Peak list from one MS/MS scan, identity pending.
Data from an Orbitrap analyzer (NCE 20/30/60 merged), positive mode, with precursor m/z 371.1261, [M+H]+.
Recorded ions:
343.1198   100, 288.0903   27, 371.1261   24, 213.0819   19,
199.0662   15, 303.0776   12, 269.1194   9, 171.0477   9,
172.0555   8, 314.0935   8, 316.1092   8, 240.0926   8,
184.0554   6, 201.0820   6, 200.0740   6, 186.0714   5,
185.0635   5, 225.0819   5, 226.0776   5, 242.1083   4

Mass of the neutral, [M+H]+ basis: 371.1261 - 1.0073 = 370.1188 Da
formula_candidates=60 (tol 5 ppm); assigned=C17H15FN6O3; error=-0.4 ppm; rdbe=13
How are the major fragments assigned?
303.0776 C16H8FN6+, loss of CH8O3
213.0819 C13H10FN2+, loss of C4H6N4O3
201.0820 C12H10FN2+, loss of C5H6N4O3
199.0662 C12H8FN2+, loss of C5H8N4O3
184.0554 C12H7FN+, loss of C5H9N5O3
172.0555 C11H7FN+, loss of C6H9N5O3
171.0477 C11H6FN+, loss of C6H10N5O3
Chemotaxonomic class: Phenylpyridines
Answer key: Tedizolid (C17H15FN6O3); SMILES Cn1nnc(-c2ccc(-c3ccc(N4CC(CO)OC4=O)cc3F)cn2)n1
